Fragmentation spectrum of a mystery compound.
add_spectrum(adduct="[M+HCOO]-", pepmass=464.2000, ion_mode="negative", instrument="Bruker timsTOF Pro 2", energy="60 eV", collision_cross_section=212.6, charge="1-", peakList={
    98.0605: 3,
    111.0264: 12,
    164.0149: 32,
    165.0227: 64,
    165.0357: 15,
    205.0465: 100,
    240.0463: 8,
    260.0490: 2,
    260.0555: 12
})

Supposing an [M+HCOO]- ion, M works out to 464.2000 - 44.9982 = 419.2018 Da.
Of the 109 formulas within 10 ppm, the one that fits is C22H27F2N3O3 (-0.6 ppm, RDBE 10).
Assigned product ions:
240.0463 C14H7FNO2-, loss of C9H21FN2O3
205.0465 C12H7F2O-, loss of C11H21N3O4
164.0149 C8H3FNO2-, loss of C15H25FN2O3
Fragment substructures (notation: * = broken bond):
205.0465 *c1ccc(Oc2ccccc2F)c(F)c1
164.0149 *Oc1ccc(CNC(*)=O)cc1F
Solution: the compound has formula C22H27F2N3O3 and SMILES c1c(CNC(=O)N2CCN(CCO)C(C)(C)C2)ccc(Oc2ccccc2F)c1F.
